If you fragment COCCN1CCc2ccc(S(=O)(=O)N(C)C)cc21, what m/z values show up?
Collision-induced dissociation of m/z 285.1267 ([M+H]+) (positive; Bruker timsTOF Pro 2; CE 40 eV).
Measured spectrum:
131.073 (100, C9H9N+), 145.089 (47, C10H11N+), 144.081 (19, C10H10N+), 176.107 (6, C11H14NO+), 130.065 (6, C9H8N+), 118.065 (3, C8H8N+), 253.101 (3, C12H17N2O2S+), 143.074 (2, C10H9N+)
Ion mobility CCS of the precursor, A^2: 167.5
